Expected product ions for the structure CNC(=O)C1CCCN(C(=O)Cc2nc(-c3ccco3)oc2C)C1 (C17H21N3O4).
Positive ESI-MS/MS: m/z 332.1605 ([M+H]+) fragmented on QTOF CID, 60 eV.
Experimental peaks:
69.0344 / 41 [C4H5O+]; 84.0816 / 659 [C5H10N+]; 94.0296 / 999 [C5H4NO+]; 95.0135 / 739; 97.0291 / 46; 100.0769 / 39 [C5H10NO+]; 112.0767 / 172 [C6H10NO+]; 114.0925 / 133 [C6H12NO+]; 125.1087 / 49 [C7H13N2+]; 143.1184 / 37 [C7H15N2O+]; 162.0562 / 529 [C9H8NO2+]; 190.0514 / 59 [C10H8NO3+]
CCS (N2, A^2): 174.8
